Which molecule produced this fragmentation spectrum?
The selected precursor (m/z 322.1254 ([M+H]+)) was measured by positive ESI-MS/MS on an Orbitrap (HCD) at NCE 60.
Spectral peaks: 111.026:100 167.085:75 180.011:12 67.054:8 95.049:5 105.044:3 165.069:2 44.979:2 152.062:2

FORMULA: C20H19NOS
SMILES: O=C(Cc1ccc(-c2ccccc2)cc1)NCCc1cccs1
